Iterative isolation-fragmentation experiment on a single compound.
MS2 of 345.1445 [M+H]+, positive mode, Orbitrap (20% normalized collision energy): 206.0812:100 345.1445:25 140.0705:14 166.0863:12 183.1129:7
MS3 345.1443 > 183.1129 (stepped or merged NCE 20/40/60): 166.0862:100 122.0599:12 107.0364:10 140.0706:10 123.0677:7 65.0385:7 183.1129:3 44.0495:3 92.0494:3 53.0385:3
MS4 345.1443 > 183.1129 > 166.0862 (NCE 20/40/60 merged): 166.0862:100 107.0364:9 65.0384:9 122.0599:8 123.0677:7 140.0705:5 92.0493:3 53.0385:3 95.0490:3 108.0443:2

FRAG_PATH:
C18H21N2O5+ -(C9H6O3)-> C9H15N2O2+ -(H3N)-> C9H12NO2+
FORMULA	C18H20N2O5
SMILES	COc1cc(C)n(CCNC(=O)Cc2ccc3c(c2)OCO3)c(=O)c1
NAME	2-(benzo[d][1,3]dioxol-5-yl)-N-(2-(4-methoxy-6-methyl-2-oxopyridin-1(2H)-yl)ethyl)acetamide
